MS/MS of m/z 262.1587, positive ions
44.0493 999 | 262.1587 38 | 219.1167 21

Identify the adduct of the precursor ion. [M+H]+. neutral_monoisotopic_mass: 261.1517. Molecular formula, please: C19H19N. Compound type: Benzenoids > Dibenzocycloheptenes. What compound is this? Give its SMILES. CN1CCC2=C(C1)c1ccccc1Cc1ccccc12. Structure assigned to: Setiptiline. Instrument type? Orbitrap ID-X. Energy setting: NCE 30.
